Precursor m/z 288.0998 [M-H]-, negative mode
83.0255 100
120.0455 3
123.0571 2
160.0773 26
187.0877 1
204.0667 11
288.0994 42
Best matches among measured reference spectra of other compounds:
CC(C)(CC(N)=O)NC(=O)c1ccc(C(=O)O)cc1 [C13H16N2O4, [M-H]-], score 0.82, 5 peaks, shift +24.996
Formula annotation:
C14H15N3O4
Fragment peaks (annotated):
204.0667 C11H10NO3-; 160.0773 C10H10NO-; 83.0255 C3H3N2O-
Propose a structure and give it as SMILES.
CCC(NC(=O)c1cccc(C(=O)O)c1)c1noc(C)n1
Which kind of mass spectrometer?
Bruker timsTOF Pro 2
Energy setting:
stepped 20/40/60 eV
Collision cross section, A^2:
175.6
